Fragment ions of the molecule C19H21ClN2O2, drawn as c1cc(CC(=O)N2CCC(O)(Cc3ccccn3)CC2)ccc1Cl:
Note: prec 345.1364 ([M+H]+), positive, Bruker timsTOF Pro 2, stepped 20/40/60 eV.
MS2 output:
DOMINANT (> 30 %) at m/z 146.0970 [C10H12N+]	158.0969 [C11H12N+]	175.1233 [C11H15N2+]	327.1264 [C19H20ClN2O+].
INTERMEDIATE (5–30 %) at m/z 93.0578 [C6H7N+]	117.0578 [C8H7N+]	125.0157 [C7H6Cl+]	130.0654 [C9H8N+]	131.0732 [C9H9N+]	143.0736 [C10H9N+]	144.0807 [C10H10N+]	345.1366 [C19H22ClN2O2+].
